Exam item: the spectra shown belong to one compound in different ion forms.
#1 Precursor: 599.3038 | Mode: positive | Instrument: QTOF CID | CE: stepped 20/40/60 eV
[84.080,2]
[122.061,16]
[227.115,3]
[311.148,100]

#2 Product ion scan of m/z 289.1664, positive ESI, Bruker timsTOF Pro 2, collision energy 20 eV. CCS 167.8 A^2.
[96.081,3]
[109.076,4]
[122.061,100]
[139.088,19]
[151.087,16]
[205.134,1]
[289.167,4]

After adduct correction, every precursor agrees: 288.1573 from 599.3038 as [2M+Na]+; 288.1591 from 289.1664 as [M+H]+.
Formula	C15H20N4O2
Fragments	from the [M+H]+ precursor, 151.087 C8H11N2O+, 139.088 C7H11N2O+, 122.061 C7H8NO+, 109.076 C6H9N2+, 96.081 C6H10N+
Smiles	CCc1[nH]ccc1C(=O)NC(C)(c1noc(C)n1)C1CC1
